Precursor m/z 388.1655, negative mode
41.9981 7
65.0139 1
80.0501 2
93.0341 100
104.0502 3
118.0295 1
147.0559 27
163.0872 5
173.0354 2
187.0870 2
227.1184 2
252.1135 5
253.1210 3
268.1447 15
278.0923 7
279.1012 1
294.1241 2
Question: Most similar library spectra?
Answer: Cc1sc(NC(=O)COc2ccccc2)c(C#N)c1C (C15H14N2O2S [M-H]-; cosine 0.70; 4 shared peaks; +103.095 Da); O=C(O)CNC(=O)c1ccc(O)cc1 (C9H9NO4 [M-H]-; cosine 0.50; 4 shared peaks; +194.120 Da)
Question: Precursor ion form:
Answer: [M-H]-
Question: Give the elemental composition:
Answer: C23H23N3O3
Question: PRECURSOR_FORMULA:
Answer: C23H22N3O3-
Question: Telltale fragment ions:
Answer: 41.9981 = cyanate
Question: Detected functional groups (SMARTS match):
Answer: amide, phenol, aniline nitrogen, benzene ring
Question: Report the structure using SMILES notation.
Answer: Cc1ccc(NC(=O)c2cccc(N(C)C)c2)cc1NC(=O)c1ccc(O)cc1
Question: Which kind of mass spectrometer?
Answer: Orbitrap ID-X
Question: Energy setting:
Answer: 60% (normalized)
